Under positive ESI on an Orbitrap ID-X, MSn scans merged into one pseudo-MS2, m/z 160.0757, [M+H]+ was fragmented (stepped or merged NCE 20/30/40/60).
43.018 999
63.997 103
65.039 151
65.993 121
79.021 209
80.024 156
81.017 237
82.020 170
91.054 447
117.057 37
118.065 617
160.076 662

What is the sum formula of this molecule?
C10H9NO
What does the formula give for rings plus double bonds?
7
NP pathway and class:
Alkaloids; Tryptophan alkaloids
Structural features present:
ketone, benzene ring, indole
Proper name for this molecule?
3-Acetylindole
Tentative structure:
CC(=O)c1c[nH]c2ccccc12
In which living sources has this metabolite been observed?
Strychnos cathayensis
